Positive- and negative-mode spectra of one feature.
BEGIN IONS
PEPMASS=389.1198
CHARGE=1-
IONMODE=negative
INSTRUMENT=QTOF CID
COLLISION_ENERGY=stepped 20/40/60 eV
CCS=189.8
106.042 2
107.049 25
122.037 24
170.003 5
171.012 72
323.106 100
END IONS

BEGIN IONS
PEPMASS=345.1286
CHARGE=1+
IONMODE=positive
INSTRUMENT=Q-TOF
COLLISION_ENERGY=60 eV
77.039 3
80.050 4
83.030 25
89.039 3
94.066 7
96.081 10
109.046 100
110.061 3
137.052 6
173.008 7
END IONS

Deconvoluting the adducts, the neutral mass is 344.1216 from 389.1198 as [M+HCOO]-, 344.1213 from 345.1286 as [M+H]+.
Question: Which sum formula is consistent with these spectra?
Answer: C15H21FN2O4S
Question: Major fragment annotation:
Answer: from the [M+H]+ precursor, 173.008 C7H6FO2S+; 110.061 C6H8NO+; 109.046 C7H6F+; 96.081 C6H10N+
Question: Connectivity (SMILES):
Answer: CNC(=O)CC1(O)CCCN(S(=O)(=O)c2c(C)cccc2F)C1
